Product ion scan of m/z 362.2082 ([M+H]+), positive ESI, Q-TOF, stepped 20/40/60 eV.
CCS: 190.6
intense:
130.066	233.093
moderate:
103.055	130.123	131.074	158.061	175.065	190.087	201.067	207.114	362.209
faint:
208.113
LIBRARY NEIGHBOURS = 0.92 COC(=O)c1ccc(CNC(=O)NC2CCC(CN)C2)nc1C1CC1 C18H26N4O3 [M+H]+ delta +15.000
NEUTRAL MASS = 361.2002
CANDIDATE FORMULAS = C19H27N3O4 (+2.1 ppm), C19H27F4NO (-5.4 ppm), C16H28F5NO2 (-8.6 ppm); 36 CHNOPSFCl formulas within 10 ppm
FORMULA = C19H27N3O4
GROUPS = ester; methoxy; urea; pyridine
SMILES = COC1CCCCC1NC(=O)NCc1ccc(C(=O)OC)c(C2CC2)n1
